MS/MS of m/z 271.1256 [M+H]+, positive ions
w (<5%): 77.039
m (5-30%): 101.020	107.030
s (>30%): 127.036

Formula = C13H16F2N2O2
Precursor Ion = C13H17F2N2O2+
Fragments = 127.036 C7H5F2+, 107.030 C7H4F+
Diagnostic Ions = 77.039 = phenyl
Smiles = NC(=O)C1(O)CCCN(Cc2ccc(F)cc2F)C1
Name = 1-[(2,4-difluorophenyl)methyl]-3-hydroxypiperidine-3-carboxamide
Instrument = Bruker timsTOF Pro 2
Collision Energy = 60 eV
Ccs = 155.7
